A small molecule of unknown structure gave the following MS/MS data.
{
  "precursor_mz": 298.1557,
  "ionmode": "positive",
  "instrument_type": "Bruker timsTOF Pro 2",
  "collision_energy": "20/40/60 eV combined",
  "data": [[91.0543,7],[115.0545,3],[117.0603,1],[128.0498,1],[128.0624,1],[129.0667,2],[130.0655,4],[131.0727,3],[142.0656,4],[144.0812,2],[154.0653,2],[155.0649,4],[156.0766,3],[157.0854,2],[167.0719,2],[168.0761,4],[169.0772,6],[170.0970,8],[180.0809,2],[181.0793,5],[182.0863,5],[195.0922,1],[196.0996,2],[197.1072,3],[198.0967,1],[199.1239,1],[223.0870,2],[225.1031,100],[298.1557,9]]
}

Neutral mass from [M+H]+: 298.1557 - 1.0073 = 297.1484 Da.
Mass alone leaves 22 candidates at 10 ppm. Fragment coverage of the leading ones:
C8H21FN7O2P +2.0 ppm, 87%
C17H19N3O2 +2.3 ppm, 90%
C10H16FN9O +7.5 ppm, 91%
Parsimony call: C17H19N3O2 (+2.3 ppm, RDBE 10) beats C10H16FN9O, which covers the fragments equally but needs more heteroatom kinds.
Peak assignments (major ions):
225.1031 C14H13N2O+, loss of C3H7NO
169.0772 C11H9N2+, loss of C6H11NO2
91.0543 C7H7+, loss of C10H13N3O2
Annotation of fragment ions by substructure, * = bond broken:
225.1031 *C(=O)c1nn(-c2ccccc2C)c2c1CCC2
91.0543 *c1ccccc1C
Compound: Cc1ccccc1-n1nc(C(=O)N2CCOC2)c2c1CCC2; Formula: C17H19N3O2
